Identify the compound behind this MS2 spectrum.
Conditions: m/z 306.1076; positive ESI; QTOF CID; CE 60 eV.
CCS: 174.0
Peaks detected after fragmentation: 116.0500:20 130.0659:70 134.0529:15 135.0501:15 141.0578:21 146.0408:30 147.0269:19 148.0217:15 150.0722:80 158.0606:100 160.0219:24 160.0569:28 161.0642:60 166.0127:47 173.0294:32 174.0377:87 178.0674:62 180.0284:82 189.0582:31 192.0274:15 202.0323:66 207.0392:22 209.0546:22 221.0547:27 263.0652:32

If [M+H]+ is correct, the neutral compound is 306.1076 - 1.0073 = 305.1003 Da.
At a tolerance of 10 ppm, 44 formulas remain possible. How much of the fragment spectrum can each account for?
C7H18ClF2N7S +0.7 ppm, 73%
C15H16FN3OS +1.7 ppm, 99%
C10H11N9O3 +6.0 ppm, 72%
C8H13F2N9S +6.7 ppm, 86%
We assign C15H16FN3OS, which fits the MS/MS peaks best (+1.7 ppm; RDBE = 9).
Fragment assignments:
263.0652 C13H12FN2OS+, loss of C2H5N
221.0547 C11H10FN2S+, loss of C4H7NO
207.0392 C10H8FN2S+, loss of C5H9NO
192.0274 C10H7FNS+, loss of C5H10N2O
173.0294 C10H7NS+, loss of C5H10FN2O
146.0408 C9H5FN+, loss of C6H12N2OS
134.0529 C9H7F+, loss of C6H10N3OS
116.0500 C8H6N+, loss of C7H11FN2OS
The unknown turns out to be 7-fluoro-6-{2-[2-(methylamino)ethyl]-1,3-thiazol-4-yl}-1,2,3,4-tetrahydroquinolin-2-one; its formula is C15H16FN3OS and its SMILES is CNCCc1nc(-c2cc3c(cc2F)NC(=O)CC3)cs1.
